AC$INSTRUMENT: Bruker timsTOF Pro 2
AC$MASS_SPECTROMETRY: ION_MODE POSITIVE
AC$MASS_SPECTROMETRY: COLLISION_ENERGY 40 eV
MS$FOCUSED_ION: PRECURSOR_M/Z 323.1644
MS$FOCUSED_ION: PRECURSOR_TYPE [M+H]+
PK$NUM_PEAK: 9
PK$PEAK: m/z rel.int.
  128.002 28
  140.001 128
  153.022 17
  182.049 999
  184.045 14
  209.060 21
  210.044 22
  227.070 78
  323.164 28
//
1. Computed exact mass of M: 322.1560
2. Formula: C16H23ClN4O
3. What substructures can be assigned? amide; pyrrolidine; pyrimidine; aryl chloride
4. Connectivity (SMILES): CC1(C)CC(CNC(=O)c2nc(N3CCCC3)ncc2Cl)C1
5. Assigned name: 5-chloro-N-[(3,3-dimethylcyclobutyl)methyl]-2-(pyrrolidin-1-yl)pyrimidine-4-carboxamide
